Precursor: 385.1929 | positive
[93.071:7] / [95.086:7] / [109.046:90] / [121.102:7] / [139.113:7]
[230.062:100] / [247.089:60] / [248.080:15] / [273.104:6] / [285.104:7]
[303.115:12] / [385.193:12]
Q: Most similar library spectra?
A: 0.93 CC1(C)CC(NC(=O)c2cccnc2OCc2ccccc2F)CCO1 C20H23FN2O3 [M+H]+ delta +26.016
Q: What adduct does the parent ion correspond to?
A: [M+H]+
Q: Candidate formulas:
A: C22H25FN2O3 (+1.8 ppm), C17H34ClFN2S2 (+5.3 ppm), C12H29FN8OS2 (-8.7 ppm), C11H29N8O3PS (+9.2 ppm); 79 CHNOPSFCl formulas within 10 ppm
Q: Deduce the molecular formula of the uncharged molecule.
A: C22H25FN2O3
Q: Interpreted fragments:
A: 247.089 C13H12FN2O2+; 230.062 C13H9FNO2+; 109.046 C7H6F+
Q: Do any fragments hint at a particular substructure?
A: 109.046 = fluorobenzyl
Q: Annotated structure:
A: O=C(NC1CCOC2(CCCC2)C1)c1cccnc1OCc1ccccc1F
Q: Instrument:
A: Bruker timsTOF Pro 2
Q: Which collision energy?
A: 20/40/60 eV combined
Q: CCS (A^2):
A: 189.3
